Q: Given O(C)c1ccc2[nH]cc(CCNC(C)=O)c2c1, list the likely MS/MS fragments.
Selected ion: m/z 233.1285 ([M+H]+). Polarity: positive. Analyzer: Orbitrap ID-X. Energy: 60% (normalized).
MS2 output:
115.0539|14 130.0648|53 131.0726|97 142.0649|7 143.0726|57 158.0597|8 159.0675|100 174.0911|19
